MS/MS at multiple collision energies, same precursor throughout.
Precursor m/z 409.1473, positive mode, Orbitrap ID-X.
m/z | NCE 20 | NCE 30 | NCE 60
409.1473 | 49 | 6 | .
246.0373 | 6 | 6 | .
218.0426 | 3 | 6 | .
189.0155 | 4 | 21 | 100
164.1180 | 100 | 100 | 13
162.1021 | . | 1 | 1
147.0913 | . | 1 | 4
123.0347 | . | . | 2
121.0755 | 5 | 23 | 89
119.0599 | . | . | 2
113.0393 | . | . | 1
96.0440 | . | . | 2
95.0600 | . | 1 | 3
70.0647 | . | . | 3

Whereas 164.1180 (C9H14N3+) is the most intense fragment under gentle conditions, 189.0155 (C8H4F3O2+) prevails under harsh ones.
Q: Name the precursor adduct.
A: [M+H]+
Q: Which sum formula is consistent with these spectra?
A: C19H19F3N4O3
Q: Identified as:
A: N-{2-OXO-2-[4-(PYRIDIN-2-YL)PIPERAZIN-1-YL]ETHYL}-4-(TRIFLUOROMETHOXY)BENZAMIDE
Q: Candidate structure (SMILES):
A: O=C(NCC(=O)N1CCN(c2ccccn2)CC1)c1ccc(OC(F)(F)F)cc1
